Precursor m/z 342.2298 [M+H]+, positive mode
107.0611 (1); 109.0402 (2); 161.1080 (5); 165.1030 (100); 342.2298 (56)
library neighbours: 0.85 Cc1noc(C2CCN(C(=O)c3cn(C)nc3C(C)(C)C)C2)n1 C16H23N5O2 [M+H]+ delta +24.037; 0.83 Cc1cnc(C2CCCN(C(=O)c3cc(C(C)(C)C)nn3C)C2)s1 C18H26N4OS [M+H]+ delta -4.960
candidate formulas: C11H29ClFN9 (+2.0 ppm), C17H32N3O2P (-2.0 ppm), C19H27N5O (+2.8 ppm), C19H35NS2 (+4.2 ppm), C13H32ClN5O3 (+9.2 ppm); 17 CHNOPSFCl formulas within 10 ppm
formula: C19H27N5O
rdbe: 9
smiles: Cc1nn(CCCC)cc1C(=O)NC1CCN(c2ccccn2)CC1
instrument: Bruker timsTOF Pro 2
collision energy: 20 eV
ccs: 191.9
